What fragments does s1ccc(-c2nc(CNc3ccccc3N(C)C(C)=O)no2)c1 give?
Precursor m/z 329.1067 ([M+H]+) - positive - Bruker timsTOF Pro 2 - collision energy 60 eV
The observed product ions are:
82.995:7[C4H3S+] 91.054:5[C7H7+] 92.050:5[C6H6N+] 93.057:8[C6H7N+] 94.064:4[C6H8N+] 106.066:5[C7H8N+] 107.073:3[C7H9N+] 108.081:4[C7H10N+] 110.990:27 119.061:100[C7H7N2+] 120.068:32[C7H8N2+] 131.061:4[C8H7N2+] 133.076:27[C8H9N2+] 135.092:13[C8H11N2+] 145.077:9[C9H9N2+] 146.084:8[C9H10N2+]
Ion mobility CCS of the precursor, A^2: 170.4
